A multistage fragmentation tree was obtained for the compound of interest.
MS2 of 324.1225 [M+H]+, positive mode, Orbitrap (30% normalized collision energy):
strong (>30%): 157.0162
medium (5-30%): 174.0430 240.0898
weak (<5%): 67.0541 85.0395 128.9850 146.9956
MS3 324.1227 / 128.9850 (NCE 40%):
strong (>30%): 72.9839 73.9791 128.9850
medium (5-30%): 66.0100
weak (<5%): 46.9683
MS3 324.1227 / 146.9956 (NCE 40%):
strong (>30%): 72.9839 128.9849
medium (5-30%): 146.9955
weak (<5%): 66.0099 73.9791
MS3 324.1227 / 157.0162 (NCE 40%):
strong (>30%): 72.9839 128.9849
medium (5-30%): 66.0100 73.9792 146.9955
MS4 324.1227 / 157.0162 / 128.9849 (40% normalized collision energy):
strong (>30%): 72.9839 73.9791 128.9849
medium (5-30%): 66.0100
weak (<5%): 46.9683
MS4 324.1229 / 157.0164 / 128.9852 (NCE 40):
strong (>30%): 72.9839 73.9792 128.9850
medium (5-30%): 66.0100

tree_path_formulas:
C14H19ClN5O2+, minus C10H17N3O gives C4H2ClN2O+
C14H19ClN5O2+, minus C8H13N3O gives C6H6ClN2O+, minus C2H4 gives C4H2ClN2O+
C14H19ClN5O2+, minus C8H13N3O gives C6H6ClN2O+, minus C2H4 gives C4H2ClN2O+
MolecularFormula: C14H18ClN5O2. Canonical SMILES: CCn1ncc(Cl)c1C(=O)NC1CCCC1Oc1cn[nH]c1.
